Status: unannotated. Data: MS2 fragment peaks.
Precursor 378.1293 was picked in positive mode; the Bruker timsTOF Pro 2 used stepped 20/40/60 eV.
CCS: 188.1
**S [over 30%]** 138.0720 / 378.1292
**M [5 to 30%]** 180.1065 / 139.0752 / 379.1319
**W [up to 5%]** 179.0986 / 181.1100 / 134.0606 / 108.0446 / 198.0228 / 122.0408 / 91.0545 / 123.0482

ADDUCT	[M+H]+
FORMULA	C18H20FN3O3S
GROUPS	amide, aniline nitrogen, sulfonamide, benzene ring, piperazine, aryl fluoride
SMILES	CC(=O)Nc1ccc(S(=O)(=O)N2CCN(c3ccccc3F)CC2)cc1
